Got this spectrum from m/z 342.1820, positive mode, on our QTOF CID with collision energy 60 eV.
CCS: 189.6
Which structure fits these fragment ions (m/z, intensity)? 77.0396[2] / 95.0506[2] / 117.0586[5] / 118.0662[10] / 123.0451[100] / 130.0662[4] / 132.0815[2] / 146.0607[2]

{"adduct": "[M+H]+", "formula": "C19H23N3O3", "smiles": "c1ccncc1C1C(CNC(=O)c2oc(C)cc2C)CC(=O)N1CC"}
